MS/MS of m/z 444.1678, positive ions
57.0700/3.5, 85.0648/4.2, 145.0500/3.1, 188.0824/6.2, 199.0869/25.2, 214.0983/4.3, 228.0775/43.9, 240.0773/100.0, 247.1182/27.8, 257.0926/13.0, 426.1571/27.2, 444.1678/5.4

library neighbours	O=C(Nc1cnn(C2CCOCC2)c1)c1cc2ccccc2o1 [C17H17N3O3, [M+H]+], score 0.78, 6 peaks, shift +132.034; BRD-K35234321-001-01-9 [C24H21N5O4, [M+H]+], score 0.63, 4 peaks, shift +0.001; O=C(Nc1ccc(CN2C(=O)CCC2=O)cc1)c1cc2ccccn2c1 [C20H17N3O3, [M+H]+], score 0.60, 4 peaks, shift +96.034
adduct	[M+H]+
formula	C24H21N5O4
fragments	426.1571 C24H20N5O3+, 257.0926 C14H13N2O3+, 240.0773 C13H10N3O2+, 228.0775 C12H10N3O2+, 199.0869 C12H11N2O+
rdbe	17
class	Organoheterocyclic compounds > Diazanaphthalenes > Benzodiazines
smiles	CC1NC2N(C1=O)c1ccccc1C21CC2C(=O)N(C)C(O1)c1nc3ccccc3c(=O)n12
name	Cottoquinazoline F
reported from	Aspergillus fischeri
instrument	Orbitrap ID-X
collision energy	NCE 20
